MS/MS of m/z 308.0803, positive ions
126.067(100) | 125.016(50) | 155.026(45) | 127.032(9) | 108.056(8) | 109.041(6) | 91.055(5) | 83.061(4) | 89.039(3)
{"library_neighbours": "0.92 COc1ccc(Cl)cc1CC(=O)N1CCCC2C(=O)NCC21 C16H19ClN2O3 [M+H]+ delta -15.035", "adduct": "[M+H]+", "neutral_mass": "307.0724", "formula": "C14H14ClN3O3", "smiles": "COc1cccc(Cl)c1CC(=O)Nc1cc(C)[nH]c(=O)n1", "instrument": "Bruker timsTOF Pro 2", "collision_energy": "40 eV", "ccs": "169.4"}
